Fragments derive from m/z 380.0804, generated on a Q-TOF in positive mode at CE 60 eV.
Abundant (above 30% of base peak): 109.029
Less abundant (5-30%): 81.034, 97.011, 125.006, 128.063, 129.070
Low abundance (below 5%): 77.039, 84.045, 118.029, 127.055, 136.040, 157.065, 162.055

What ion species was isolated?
[M+H]+
If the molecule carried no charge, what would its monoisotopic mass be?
379.0726
Parent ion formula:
C17H18NO7S+
Which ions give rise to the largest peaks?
162.055 C9H8NO2+; 125.006 C6H5OS+; 118.029 C7H4NO+; 109.029 C6H5O2+; 97.011 C5H5S+; 81.034 C5H5O+
What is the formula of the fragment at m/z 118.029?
C7H4NO+
Which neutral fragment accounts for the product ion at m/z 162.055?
C8H10O5S
What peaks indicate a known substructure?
77.039 = phenyl
What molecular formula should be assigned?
C17H17NO7S
Unsaturation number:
10
What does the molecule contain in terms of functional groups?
carboxylic acid, amide, benzene ring, morpholine, furan
Compound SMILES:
O=C(O)C1CN(C(=O)c2occc2CS(=O)(=O)c2ccccc2)CCO1
